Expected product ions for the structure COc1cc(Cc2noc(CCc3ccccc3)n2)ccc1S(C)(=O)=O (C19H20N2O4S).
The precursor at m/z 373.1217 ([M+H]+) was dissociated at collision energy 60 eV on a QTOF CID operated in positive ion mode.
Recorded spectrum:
162.0798 (284, C9H10N2O+), 161.0717 (134, C9H9N2O+), 147.0562 (834), 137.0606 (341), 135.0449 (50), 133.0773 (300), 132.0687 (95), 131.0612 (42), 122.0373 (165), 119.0614 (999), 118.0518 (41), 107.0503 (71, C7H7O+), 106.0659 (91), 105.0708 (253, C8H9+), 103.0549 (63, C8H7+), 94.0420 (137), 92.0499 (147), 91.0547 (270, C7H7+), 79.0551 (52, C6H7+), 77.0390 (50, C6H5+)
CCS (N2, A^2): 179.8
